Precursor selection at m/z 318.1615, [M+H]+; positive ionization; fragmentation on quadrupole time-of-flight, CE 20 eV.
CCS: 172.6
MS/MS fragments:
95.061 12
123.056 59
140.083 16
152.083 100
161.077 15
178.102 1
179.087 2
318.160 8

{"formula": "C17H20FN3O2", "smiles": "Cc1cc(CC(=O)NCC2CCOC2c2ccc(F)cc2)n[nH]1"}
